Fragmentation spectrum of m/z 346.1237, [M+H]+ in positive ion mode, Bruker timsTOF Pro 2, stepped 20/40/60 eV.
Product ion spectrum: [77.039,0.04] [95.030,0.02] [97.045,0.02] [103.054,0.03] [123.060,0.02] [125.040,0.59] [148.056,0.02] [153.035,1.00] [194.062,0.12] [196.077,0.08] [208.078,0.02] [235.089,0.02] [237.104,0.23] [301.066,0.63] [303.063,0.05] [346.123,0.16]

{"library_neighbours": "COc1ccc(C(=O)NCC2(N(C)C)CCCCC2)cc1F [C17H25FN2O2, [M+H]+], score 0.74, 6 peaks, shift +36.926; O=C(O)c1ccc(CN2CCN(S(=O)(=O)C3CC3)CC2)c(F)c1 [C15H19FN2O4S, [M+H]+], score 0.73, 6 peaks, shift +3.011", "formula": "C14H20FN3O4S", "precursor_ion": "C14H21FN3O4S+", "fragments": "301.066 C12H14FN2O4S+, 153.035 C8H6FO2+, 125.040 C7H6FO+", "neutral_losses": "C2H7N (dimethylamine or ethylamine) to 301.066", "smiles": "CN(C)S(=O)(=O)N1CCN(Cc2ccc(C(=O)O)cc2F)CC1"}
